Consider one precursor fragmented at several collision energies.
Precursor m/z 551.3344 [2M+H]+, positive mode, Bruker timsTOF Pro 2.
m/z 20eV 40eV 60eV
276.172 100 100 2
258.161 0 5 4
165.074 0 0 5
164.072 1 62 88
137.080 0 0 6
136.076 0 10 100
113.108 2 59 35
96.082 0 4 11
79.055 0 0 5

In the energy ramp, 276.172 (C15H22N3O2+) starts as the base peak and 136.076 (C8H10NO+) ends as it.
FRAGMENTS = 276.172 C15H22N3O2+; 164.072 C9H10NO2+; 136.076 C8H10NO+; 113.108 C6H13N2+; 96.082 C6H10N+
FORMULA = C15H21N3O2
SMILES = Cc1cc(C)c(CC(=O)N2CC3CCC3(N)C2)c(=O)[nH]1
